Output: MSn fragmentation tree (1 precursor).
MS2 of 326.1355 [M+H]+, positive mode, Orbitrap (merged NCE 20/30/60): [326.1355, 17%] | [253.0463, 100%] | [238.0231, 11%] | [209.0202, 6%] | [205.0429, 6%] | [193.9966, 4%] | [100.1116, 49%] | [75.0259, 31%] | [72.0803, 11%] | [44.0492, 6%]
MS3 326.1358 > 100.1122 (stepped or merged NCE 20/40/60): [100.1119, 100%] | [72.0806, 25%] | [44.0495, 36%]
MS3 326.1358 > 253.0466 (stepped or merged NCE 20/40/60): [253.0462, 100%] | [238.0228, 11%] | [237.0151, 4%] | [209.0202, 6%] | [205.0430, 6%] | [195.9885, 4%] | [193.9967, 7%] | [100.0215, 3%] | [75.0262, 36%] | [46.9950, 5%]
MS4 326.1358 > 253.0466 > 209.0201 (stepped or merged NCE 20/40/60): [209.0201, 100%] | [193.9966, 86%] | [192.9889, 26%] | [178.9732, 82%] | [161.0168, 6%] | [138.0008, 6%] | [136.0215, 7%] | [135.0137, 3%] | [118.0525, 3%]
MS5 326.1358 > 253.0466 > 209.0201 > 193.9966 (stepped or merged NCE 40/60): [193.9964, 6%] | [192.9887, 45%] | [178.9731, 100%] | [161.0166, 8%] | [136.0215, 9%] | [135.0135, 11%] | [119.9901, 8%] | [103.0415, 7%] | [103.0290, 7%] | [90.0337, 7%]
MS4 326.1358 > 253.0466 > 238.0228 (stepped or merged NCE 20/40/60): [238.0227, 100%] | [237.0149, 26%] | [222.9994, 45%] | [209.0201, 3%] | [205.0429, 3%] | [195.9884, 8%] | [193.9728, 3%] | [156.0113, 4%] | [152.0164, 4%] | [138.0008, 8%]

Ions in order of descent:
C15H24N3OS2+ -(C9H10N2OS2)-> C6H14N+
C15H24N3OS2+ -(C4H11N)-> C11H13N2OS2+ -(C2H4O)-> C9H9N2S2+ -(CH3)-> C8H6N2S2+
C15H24N3OS2+ -(C4H11N)-> C11H13N2OS2+ -(CH3)-> C10H10N2OS2+
1. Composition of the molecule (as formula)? C15H23N3OS2
2. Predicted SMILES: CCN(CC)CCOc1nc(SC)nc2sc(C)c(C)c12
